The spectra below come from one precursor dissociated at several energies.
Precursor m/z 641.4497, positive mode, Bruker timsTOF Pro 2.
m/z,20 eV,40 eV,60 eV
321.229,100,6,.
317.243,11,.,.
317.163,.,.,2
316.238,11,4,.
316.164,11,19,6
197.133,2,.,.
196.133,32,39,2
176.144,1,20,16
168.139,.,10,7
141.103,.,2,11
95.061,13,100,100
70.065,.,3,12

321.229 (C17H29N4O2+) dominates at low energy and 95.061 (C5H7N2+) at high energy.
Ionization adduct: [2M+H]+
Top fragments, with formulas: 321.229 C17H29N4O2+, 196.133 C11H18NO2+, 168.139 C10H18NO+, 141.103 C7H13N2O+, 95.061 C5H7N2+, 70.065 C4H8N+
What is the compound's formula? C17H28N4O2
Translate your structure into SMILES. C1CCC(C(=O)N(C)Cc2cnn(C)c2)N1C(=O)CC(C)(C)C
